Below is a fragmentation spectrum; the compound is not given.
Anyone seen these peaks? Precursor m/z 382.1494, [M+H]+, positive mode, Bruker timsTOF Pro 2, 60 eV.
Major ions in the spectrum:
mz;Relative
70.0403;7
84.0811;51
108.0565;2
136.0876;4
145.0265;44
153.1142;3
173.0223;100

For [M+H]+ the neutral molecule weighs 382.1494 - 1.0073 = 381.1421.
Candidates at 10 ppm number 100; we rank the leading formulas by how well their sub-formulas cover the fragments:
C18H23NO8 -0.6 ppm, 100%
C14H19F4N5O3 -0.7 ppm, 100%
C13H20N9O3P -1.4 ppm, 100%
C17H18F3N5O2 +2.3 ppm, 100%
Fragment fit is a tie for C17H18F3N5O2 and C18H23NO8. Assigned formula C17H18F3N5O2 (+2.3 ppm, RDBE 10).
Main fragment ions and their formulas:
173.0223 C8H4F3O+, loss of C9H15N5O
145.0265 C7H4F3+, loss of C10H15N5O2
84.0811 C5H10N+, loss of C12H9F3N4O2; tetrahydropyridinium (piperidine type)
70.0403 C2H4N3+, loss of C15H15F3N2O2
It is N-{2-oxo-2-[2-(1H-1,2,4-triazol-3-yl)piperidin-1-yl]ethyl}-4-(trifluoromethyl)benzamide, C17H18F3N5O2; SMILES string O=C(NCC(=O)N1CCCCC1c1nc[nH]n1)c1ccc(C(F)(F)F)cc1.
